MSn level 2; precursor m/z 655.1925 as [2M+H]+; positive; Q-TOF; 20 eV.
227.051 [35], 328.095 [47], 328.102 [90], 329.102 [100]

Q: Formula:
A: C18H17NO3S
